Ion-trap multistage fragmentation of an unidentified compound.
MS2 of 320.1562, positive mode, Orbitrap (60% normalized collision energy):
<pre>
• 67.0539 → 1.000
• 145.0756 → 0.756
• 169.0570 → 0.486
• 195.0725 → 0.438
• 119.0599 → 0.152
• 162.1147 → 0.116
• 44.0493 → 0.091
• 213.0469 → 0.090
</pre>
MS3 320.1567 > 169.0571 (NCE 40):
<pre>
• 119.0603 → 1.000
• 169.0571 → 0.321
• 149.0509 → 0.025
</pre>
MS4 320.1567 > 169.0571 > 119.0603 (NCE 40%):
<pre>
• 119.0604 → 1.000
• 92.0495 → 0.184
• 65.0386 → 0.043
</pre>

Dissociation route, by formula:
C17H20F2N3O+ -(C9H13NO)-> C8H7F2N2+ -(CF2)-> C7H7N2+
{"adduct": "[M+H]+", "formula": "C17H19F2N3O", "smiles": "CC(NC(=O)CC1C=CCC1)c1nc2ccccc2n1C(F)F"}
